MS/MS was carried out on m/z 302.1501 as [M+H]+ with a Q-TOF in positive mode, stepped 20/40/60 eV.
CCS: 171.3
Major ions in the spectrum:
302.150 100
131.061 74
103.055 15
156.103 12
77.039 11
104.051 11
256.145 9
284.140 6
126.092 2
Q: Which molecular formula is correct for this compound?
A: C16H19N3O3
Q: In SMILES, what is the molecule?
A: CC1CN(C(=O)Cn2ncc3ccccc32)CCC1C(=O)O
